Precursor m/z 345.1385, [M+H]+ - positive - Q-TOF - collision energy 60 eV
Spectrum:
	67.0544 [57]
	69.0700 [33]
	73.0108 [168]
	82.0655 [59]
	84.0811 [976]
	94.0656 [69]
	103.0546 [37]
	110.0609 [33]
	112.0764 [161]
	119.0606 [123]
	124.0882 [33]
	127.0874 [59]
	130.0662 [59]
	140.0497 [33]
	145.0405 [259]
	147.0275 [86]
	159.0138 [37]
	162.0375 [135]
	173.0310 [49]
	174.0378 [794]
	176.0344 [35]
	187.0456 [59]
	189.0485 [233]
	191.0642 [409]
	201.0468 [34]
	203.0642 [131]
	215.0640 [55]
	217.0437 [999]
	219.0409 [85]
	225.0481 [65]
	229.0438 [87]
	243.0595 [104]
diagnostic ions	84.0811 = tetrahydropyridinium (piperidine type)
formula	C17H20N4O2S
rdbe	10
smiles	Cc1csc(-c2cccc(NC(=O)C3CCCN(C(N)=O)C3)c2)n1
